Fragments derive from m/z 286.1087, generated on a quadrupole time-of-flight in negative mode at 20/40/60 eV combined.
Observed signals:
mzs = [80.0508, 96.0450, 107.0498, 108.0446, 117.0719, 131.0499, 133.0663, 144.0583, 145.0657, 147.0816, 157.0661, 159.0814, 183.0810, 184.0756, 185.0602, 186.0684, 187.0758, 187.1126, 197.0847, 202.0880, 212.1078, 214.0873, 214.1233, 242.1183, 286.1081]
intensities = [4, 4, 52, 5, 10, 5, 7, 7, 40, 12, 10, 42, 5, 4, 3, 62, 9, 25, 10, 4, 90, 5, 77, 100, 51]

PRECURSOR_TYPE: [M-H]-. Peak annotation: 242.1183 C15H16NO2-; 214.1233 C14H16NO-; 212.1078 C14H14NO-; 197.0847 C13H11NO-; 186.0684 C12H10O2-; 147.0816 C10H11O-; 145.0657 C10H9O-; 117.0719 C9H9-. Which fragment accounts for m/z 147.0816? C10H11O-. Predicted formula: C16H17NO4. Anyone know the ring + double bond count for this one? 9. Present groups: carboxylic acid, amide, benzene ring, furan. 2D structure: Cc1c(C(=O)N(CC(=O)O)C2CC2)oc2c(C)cccc12.
